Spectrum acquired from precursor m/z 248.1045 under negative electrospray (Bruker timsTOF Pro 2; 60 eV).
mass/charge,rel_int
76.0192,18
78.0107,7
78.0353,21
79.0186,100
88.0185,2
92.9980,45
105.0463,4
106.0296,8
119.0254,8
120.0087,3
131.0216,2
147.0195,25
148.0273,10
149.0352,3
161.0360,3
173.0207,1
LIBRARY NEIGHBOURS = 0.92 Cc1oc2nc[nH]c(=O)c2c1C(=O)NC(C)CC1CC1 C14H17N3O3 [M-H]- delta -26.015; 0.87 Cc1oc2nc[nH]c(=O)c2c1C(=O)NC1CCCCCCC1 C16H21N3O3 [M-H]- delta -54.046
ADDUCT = [M-H]-
NEUTRAL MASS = 249.1113
FORMULA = C12H15N3O3
SMILES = Cc1oc2nc[nH]c(=O)c2c1C(=O)NCC(C)C
